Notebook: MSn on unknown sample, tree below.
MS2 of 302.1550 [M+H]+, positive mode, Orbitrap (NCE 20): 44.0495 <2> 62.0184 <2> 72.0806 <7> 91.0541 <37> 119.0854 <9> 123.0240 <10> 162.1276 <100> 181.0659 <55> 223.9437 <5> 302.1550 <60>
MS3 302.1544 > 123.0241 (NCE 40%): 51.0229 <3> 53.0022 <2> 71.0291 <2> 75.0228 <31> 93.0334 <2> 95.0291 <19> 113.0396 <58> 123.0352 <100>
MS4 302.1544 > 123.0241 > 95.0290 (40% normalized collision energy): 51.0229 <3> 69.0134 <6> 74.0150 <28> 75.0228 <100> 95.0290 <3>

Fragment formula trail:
C18H21FNO2+ -(C11H17NO)-> C7H4FO+ -(CO)-> C6H4F+
Molecular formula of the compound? C18H20FNO2. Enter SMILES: CC(CN(C)Cc1ccccc1)OC(=O)c1ccc(F)cc1.
